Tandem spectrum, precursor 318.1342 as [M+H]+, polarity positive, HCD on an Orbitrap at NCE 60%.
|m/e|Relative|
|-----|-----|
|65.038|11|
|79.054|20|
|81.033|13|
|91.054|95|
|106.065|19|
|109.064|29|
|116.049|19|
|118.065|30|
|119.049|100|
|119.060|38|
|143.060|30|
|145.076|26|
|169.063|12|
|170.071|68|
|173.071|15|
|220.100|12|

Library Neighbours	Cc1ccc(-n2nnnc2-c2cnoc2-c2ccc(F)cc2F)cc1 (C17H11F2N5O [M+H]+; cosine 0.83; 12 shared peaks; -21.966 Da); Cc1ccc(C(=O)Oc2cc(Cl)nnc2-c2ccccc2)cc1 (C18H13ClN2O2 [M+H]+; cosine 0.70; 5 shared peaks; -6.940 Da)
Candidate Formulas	C9H21ClFN5O4 (+1.0 ppm), C8H21FN5O5P (+1.5 ppm), C17H19NO5 (+1.9 ppm), C18H15N5O (-2.3 ppm); 19 CHNOPSFCl formulas within 5 ppm
Formula	C18H15N5O
Fragments	118.065 C8H8N+, 116.049 C8H6N+, 91.054 C7H7+, 79.054 C6H7+
Rdbe	14
Smiles	c1cc(C)ccc1-n1nnnc1-c1cnoc1-c1ccc(C)cc1
Name	1-(4-methylphenyl)-5-[5-(4-methylphenyl)-4-isoxazolyl]-1H-tetraazole
